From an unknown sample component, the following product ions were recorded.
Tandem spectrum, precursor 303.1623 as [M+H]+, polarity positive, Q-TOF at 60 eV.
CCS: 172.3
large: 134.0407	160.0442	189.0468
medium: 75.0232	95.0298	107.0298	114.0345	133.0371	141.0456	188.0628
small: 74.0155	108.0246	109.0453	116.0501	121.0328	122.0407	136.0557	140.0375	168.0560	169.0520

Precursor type [M+H]+; M(neutral) = 303.1623 - 1.0073 = 302.1550 Da.
My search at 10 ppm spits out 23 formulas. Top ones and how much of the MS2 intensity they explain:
C15H26O4S -0.5 ppm, 30%
C16H19FN4O +2.4 ppm, 98%
C8H23FN6O3S +4.6 ppm, 38%
C9H16F2N10 +7.5 ppm, 66%
C11H22N6O2S +8.4 ppm, 36%
Unlike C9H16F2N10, C16H19FN4O can explain m/z 189.0468, namely as C10H6FN2O+.
On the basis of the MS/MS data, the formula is C16H19FN4O (+2.4 ppm; 9 rings and double bonds).
Peak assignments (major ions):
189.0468 C10H6FN2O+, loss of C6H14N2
188.0628 C10H7FN3+, loss of C6H13NO
160.0442 C9H5FN2+, loss of C7H15N2O
95.0298 C6H4F+, loss of C10H16N4O
75.0232 C6H3+, loss of C10H17FN4O
Substructures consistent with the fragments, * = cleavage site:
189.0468 *C(=O)c1ccn(-c2ccccc2F)n1
160.0442 *c1ccn(-c2ccccc2F)n1
95.0298 *c1ccccc1F
75.0232 *c1ccccc1*
Everything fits CC1CN(C(=O)c2ccn(-c3ccccc3F)n2)CC(C)N1, a C16H19FN4O molecule.
